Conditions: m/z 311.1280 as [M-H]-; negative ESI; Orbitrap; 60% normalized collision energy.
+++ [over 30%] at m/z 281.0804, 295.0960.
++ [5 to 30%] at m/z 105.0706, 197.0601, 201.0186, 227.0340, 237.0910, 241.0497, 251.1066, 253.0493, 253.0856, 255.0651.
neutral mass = 312.1362
fragments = 295.0960 C18H15O4-; 281.0804 C17H13O4-; 241.0497 C14H9O4-
formula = C19H20O4
rdbe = 10
groups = phenol; benzene ring
smiles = C=CC(C)(C)c1c2c(c(O)c3ccc(=O)oc13)C=CC(C)(C)O2
name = nor-Dentatin
